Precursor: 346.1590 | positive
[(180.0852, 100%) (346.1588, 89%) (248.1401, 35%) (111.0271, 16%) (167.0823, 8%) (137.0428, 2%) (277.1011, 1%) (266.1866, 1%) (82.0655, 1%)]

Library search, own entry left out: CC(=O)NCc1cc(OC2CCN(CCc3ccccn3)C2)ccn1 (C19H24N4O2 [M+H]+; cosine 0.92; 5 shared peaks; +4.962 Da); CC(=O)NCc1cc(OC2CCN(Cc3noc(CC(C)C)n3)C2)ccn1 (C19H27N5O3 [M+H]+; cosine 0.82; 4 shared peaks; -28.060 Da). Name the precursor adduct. [M+H]+. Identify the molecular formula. C18H23N3O2S. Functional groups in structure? amide; tertiary amine; pyridine; pyrrolidine; thiophene. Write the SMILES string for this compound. CC(=O)NCc1cc(OC2CCN(CCc3cccs3)C2)ccn1. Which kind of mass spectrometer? Bruker timsTOF Pro 2. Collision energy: 20 eV. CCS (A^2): 178.9.
